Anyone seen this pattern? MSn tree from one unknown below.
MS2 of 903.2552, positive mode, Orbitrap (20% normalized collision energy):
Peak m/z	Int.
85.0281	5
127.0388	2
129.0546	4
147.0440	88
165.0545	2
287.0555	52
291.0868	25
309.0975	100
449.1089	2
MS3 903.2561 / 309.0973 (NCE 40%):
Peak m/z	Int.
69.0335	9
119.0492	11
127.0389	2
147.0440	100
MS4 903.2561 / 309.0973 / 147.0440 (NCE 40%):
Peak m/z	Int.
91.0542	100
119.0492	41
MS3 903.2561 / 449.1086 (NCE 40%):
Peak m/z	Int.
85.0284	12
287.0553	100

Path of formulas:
C42H47O22+, minus C27H30O15 gives C15H17O7+, minus C6H10O5 gives C9H7O2+
Adduct	[M+H]+
Formula	C42H46O22
Smiles	CC1OC(OC2C(Oc3c(-c4ccc(O)cc4)oc4cc(OC5OC(CO)C(O)C(O)C5OC(=O)C=Cc5ccc(O)cc5)cc(O)c4c3=O)OC(CO)C(O)C2O)C(O)C(O)C1O
Reported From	Allium ursinum
